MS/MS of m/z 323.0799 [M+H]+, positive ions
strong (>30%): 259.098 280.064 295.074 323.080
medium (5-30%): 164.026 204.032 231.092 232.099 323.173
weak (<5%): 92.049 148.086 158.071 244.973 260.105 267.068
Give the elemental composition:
C16H11ClN6
2D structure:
Clc1ccccc1-c1[nH]ncc1-c1nnnn1-c1ccccc1
Instrument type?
Orbitrap ID-X
Collision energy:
NCE 20%
